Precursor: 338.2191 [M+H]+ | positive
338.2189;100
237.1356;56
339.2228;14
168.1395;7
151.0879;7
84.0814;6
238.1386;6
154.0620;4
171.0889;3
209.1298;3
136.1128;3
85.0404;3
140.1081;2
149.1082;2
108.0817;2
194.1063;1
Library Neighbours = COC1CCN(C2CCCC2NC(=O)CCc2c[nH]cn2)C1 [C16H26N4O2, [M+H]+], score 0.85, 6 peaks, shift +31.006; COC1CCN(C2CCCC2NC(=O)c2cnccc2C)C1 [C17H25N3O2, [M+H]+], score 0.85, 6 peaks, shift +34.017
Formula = C16H27N5O3
Groups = amide; methoxy; tertiary amine; pyrrolidine
Smiles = COCCn1cc(C(=O)NC2CCCC2N2CCC(OC)C2)nn1
Name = 1-(2-methoxyethyl)-N-[(1R,2S)-2-(3-methoxypyrrolidin-1-yl)cyclopentyl]-1H-1,2,3-triazole-4-carboxamide
Instrument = Bruker timsTOF Pro 2
Collision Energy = stepped 20/40/60 eV
Ccs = 185.0
